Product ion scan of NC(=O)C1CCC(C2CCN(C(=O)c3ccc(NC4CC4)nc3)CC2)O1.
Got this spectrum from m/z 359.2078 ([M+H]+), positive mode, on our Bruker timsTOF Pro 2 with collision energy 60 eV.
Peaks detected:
77.039 ... 87 C6H5+
78.034 ... 309 C5H4N+
79.055 ... 110 C6H7+
92.050 ... 39 C6H6N+
93.045 ... 67 C5H5N2+
94.066 ... 79 C6H8N+
106.029 ... 43 C6H4NO+
106.066 ... 461 C7H8N+
116.050 ... 49 C8H6N+
118.053 ... 732 C7H6N2+
121.040 ... 68 C6H5N2O+
131.061 ... 55 C8H7N2+
132.068 ... 172 C8H8N2+
133.076 ... 778 C8H9N2+
134.061 ... 297 C8H8NO+
161.071 ... 1000 C9H9N2O+
163.087 ... 71 C9H11N2O+
